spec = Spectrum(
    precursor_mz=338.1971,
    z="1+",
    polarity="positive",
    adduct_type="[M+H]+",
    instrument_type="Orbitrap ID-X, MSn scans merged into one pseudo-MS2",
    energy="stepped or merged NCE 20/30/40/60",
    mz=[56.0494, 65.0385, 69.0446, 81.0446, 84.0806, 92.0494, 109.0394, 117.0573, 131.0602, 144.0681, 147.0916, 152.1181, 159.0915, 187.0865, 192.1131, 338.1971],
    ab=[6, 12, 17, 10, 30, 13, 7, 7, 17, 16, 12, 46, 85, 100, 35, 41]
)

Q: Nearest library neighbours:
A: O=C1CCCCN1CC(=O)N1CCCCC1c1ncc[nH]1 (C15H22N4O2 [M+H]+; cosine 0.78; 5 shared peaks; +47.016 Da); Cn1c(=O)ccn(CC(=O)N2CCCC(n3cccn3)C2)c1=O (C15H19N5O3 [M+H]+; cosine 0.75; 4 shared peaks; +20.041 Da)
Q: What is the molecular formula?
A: C19H23N5O
Q: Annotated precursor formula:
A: C19H24N5O+
Q: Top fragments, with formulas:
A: 192.1131 C10H14N3O+, 187.0865 C11H11N2O+, 159.0915 C10H11N2+, 152.1181 C8H14N3+, 84.0806 C5H10N+
Q: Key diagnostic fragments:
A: 84.0806 = tetrahydropyridinium (piperidine type)
Q: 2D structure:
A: CCc1nc2ccccc2n1CC(=O)N1CCCCC1c1ncc[nH]1
